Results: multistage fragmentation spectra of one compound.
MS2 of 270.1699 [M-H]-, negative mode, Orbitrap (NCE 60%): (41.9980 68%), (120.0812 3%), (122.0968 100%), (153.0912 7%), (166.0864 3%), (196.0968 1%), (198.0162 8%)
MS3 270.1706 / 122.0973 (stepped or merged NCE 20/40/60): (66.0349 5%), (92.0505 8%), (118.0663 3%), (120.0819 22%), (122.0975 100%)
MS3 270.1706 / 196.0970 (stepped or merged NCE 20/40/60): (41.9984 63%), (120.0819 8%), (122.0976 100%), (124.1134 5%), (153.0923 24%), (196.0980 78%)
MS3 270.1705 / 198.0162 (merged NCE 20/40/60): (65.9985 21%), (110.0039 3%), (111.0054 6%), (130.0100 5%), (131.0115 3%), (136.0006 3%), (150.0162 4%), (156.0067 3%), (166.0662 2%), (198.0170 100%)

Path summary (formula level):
C14H24NO4-, minus C6H12O4 gives C8H12N-
C14H24NO4-, minus C4H10O gives C10H14NO3-
MolecularFormula: C14H25NO4. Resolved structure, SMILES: CC(C)(C)OC(=O)NC(CC1CCCCC1)C(=O)O. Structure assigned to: Boc-dl-cha-oh.
